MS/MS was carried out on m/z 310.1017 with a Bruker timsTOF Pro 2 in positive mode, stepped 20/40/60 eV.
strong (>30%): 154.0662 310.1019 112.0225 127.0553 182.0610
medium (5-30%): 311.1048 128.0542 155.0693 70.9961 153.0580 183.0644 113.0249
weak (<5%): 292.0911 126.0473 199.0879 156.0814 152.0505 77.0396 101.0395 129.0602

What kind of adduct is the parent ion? [M+H]+
In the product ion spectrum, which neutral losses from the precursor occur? H2O (water) to 292.0911
Molecular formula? C17H15N3OS
What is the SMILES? c1ncc(C(=O)NCc2csc(C)n2)cc1-c1ccccc1
